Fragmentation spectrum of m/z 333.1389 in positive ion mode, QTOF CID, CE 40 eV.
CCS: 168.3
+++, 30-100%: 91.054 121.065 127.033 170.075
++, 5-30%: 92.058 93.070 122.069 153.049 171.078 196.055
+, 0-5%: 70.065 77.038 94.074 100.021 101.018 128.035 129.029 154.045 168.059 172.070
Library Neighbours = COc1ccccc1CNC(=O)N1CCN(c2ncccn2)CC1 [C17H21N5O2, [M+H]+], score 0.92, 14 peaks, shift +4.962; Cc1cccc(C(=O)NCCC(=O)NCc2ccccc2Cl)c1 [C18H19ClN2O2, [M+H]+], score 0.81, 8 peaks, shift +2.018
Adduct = [M+H]+
Formula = C16H20N4O2S
Fragments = 170.075 C7H12N3S+; 121.065 C8H9O+; 91.054 C7H7+
Smiles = COc1ccccc1CNC(=O)N1CCN(c2nccs2)CC1
